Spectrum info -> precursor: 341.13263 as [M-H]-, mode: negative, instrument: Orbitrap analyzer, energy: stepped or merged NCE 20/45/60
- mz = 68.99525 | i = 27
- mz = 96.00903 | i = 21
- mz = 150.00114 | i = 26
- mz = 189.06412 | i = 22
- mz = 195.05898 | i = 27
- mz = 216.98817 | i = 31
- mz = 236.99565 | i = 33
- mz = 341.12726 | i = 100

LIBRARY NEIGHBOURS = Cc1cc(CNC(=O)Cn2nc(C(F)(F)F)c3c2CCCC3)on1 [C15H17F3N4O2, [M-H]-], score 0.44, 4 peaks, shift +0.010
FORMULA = C19H22N2O2S
FRAGMENTS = 195.05898 C9H11N2OS-
RDBE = 10
SMILES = c1cc(NC(=O)CN2CCc3ccc(O)cc3CC2)cc(SC)c1
